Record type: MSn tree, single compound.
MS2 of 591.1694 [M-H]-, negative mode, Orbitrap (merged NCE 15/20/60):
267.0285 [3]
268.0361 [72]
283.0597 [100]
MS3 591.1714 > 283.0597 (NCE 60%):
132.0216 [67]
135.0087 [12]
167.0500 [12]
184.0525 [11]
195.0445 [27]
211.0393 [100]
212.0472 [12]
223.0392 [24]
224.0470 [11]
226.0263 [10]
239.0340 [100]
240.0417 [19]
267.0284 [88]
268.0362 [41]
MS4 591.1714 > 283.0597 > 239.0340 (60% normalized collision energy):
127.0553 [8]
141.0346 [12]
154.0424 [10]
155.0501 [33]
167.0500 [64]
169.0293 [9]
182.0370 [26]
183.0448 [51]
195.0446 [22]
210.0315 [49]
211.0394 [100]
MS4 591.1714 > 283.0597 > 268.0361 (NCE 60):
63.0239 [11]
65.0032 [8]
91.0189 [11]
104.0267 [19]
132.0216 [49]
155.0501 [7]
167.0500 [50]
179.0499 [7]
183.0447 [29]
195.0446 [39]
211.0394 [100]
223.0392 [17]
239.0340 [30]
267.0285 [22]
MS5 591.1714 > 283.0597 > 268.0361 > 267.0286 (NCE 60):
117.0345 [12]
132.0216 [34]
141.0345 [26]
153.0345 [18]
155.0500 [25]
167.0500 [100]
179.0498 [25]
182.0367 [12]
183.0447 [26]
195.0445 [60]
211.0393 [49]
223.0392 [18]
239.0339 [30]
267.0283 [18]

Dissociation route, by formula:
C28H31O14- -(C12H20O9)-> C16H11O5- -(C2H4O)-> C14H7O4-
C28H31O14- -(C12H20O9)-> C16H11O5- -(CH3)-> C15H8O5- -(H)-> C15H7O5-
Question: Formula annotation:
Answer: C28H32O14
Question: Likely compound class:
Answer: Isoflavonoids / Isoflavonoid O-glycosides
Question: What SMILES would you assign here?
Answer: O(CC1OC(Oc2cc(O)c3c(=O)c(-c4ccc(OC)cc4)coc3c2)C(O)C(O)C1O)C1OC(C)C(O)C(O)C1O
